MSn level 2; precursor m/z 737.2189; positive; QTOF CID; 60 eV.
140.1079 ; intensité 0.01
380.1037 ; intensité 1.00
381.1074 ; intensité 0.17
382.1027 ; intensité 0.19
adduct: [2M+Na]+
formula: C17H21ClFNO4
rdbe: 7
smiles: O=C(O)CCC1CCCN(C(=O)CCOc2ccc(F)cc2Cl)C1
